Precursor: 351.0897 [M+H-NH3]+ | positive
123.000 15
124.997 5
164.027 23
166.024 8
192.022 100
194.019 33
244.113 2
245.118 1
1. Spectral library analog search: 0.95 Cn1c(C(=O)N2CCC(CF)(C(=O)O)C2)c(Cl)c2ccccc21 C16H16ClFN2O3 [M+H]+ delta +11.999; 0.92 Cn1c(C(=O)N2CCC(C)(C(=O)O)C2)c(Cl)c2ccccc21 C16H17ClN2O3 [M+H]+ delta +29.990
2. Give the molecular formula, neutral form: C20H18ClN3O2
3. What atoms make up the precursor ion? C20H16ClN2O2+
4. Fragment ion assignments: 192.022 C10H7ClNO+, 164.027 C9H7ClN+
5. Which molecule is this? (3S)-2-(3-chloro-1-methyl-1H-indole-2-carbonyl)-1,2,3,4-tetrahydroisoquinoline-3-carboxamide
6. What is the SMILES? c12ccccc1n(C)c(C(=O)N1Cc3ccccc3CC1C(N)=O)c2Cl
7. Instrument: Bruker timsTOF Pro 2
8. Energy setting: 40 eV
9. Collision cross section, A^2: 176.6
